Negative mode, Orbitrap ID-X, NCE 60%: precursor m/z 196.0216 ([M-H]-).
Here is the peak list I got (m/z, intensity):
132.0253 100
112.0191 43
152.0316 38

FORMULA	C9H5F2NO2
SMILES	O=C(O)c1cc2c(F)cc(F)cc2[nH]1
